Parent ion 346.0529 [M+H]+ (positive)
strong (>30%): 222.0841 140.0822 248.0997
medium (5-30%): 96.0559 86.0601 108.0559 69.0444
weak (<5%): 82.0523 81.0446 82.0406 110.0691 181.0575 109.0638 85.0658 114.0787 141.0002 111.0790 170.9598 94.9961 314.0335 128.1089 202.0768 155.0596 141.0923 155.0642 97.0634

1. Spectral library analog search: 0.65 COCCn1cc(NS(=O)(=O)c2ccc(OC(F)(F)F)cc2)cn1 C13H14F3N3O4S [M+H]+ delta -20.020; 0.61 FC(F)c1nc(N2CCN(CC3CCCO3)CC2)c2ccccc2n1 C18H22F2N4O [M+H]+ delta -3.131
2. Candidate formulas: C12H15N3O5S2 (+0.9 ppm), C11H18Cl2FN3O2S (-7.1 ppm), C10H9F6N5S (-7.7 ppm); 109 CHNOPSFCl formulas within 10 ppm
3. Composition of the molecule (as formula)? C12H15N3O5S2
4. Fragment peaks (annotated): 140.0822 C6H10N3O+, 108.0559 C5H6N3+, 96.0559 C4H6N3+, 82.0523 C4H6N2+, 82.0406 C3H4N3+, 81.0446 C4H5N2+, 69.0444 C3H5N2+
5. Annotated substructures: carboxylic acid; methoxy; sulfonamide; thiophene; pyrazole
6. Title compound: 5-{[1-(2-methoxyethyl)-1H-pyrazol-4-yl]sulfamoyl}-3-methylthiophene-2-carboxylic acid
7. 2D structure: COCCn1cc(NS(=O)(=O)c2cc(C)c(C(=O)O)s2)cn1
8. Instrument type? Bruker timsTOF Pro 2
9. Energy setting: 40 eV
10. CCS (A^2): 180.3
